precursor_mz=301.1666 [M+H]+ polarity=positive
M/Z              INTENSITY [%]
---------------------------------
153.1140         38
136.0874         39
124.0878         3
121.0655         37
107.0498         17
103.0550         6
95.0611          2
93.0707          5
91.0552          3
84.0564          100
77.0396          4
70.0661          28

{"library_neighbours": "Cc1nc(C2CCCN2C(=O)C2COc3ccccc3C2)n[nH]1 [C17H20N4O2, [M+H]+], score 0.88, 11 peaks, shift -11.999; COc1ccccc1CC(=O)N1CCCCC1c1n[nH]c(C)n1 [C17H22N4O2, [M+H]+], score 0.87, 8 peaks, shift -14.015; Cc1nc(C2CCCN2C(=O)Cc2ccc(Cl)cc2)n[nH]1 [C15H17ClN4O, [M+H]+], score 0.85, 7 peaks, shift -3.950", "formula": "C16H20N4O2", "smiles": "Cc1nc(C2CCCN2C(=O)CCc2cccc(O)c2)n[nH]1", "instrument": "Bruker timsTOF Pro 2", "collision_energy": "40 eV", "ccs": "164.4"}
